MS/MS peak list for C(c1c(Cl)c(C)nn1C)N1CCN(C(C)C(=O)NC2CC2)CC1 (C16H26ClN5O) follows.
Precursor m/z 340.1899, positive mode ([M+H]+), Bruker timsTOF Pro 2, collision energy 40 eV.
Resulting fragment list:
m/e;abundance;Ion
84.069;3;C4H8N2+
111.092;6;C6H11N2+
113.108;3;C6H13N2+
143.038;100;C6H8ClN2+
255.138;6;C12H20ClN4+
